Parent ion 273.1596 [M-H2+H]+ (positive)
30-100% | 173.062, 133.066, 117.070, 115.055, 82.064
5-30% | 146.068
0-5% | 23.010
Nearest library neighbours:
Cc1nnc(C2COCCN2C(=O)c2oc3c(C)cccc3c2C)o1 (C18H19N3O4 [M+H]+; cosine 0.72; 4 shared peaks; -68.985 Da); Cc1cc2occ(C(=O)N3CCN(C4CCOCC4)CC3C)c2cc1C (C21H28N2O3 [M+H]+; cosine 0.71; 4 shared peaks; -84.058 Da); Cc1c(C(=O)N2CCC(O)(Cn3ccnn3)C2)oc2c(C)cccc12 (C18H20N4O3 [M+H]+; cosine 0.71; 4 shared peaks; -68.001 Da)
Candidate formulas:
C16H22N2O2 (-0.6 ppm), C13H23FN2O3 (-4.7 ppm), C14H27O3P (-6.6 ppm); 10 CHNOPSFCl formulas within 10 ppm
What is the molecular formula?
C16H22N2O2
Fragment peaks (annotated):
173.062 C11H9O2+, 133.066 C9H9O+, 117.070 C9H9+, 115.055 C9H7+, 82.064 C5H8N+
Which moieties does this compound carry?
amide, primary amine, benzene ring, piperidine
Give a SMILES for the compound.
C1Cc2ccccc2C(CC(=O)N2CCCC(N)C2)O1
Name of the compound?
1-(3-aminopiperidin-1-yl)-2-(3,4-dihydro-1H-2-benzopyran-1-yl)ethan-1-one
MS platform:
Bruker timsTOF Pro 2
CE:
40 eV
CCS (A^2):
164.8
